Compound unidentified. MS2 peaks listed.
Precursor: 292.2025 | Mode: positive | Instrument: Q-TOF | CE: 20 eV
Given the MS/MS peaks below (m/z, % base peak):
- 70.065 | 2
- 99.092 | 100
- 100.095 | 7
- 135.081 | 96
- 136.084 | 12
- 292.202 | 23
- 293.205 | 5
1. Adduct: [M+H]+
2. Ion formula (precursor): C16H26N3O2+
3. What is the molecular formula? C16H25N3O2
4. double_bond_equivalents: 6
5. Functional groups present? amide; methoxy; secondary amine; tertiary amine; benzene ring; piperazine
6. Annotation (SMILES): COc1ccc(CN(C)C(=O)C2CNCCN2C)cc1C
